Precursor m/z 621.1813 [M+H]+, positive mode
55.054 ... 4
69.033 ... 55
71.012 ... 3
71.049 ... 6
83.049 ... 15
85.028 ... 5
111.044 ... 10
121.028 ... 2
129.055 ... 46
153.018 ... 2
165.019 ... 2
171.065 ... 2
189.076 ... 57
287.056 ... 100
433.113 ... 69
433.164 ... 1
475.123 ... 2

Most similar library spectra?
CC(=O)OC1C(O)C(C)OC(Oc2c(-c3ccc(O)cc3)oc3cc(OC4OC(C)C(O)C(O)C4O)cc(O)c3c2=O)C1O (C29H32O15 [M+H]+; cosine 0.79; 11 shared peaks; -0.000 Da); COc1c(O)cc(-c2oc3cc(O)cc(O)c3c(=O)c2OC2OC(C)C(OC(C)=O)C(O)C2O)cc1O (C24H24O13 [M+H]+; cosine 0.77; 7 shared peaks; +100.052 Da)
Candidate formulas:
C29H32O15 (-0.2 ppm), C26H30ClFN8O5S (+1.3 ppm), C22H38ClFN4O9S2 (-2.0 ppm), C36H29ClN2O6 (+4.2 ppm); 496 CHNOPSFCl formulas within 5 ppm
Give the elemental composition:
C29H32O15
Chemotaxonomic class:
Flavonoids / Flavonoid glycosides
Predicted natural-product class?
Shikimates and Phenylpropanoids / Flavonoids
SMILES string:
CC(=O)OC1C(C)OC(Oc2c(-c3ccc(O)cc3)oc3cc(OC4OC(C)C(O)C(O)C4O)cc(O)c3c2=O)C(O)C1O
Which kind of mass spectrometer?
Orbitrap ID-X
CE:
NCE 15/20/60 merged
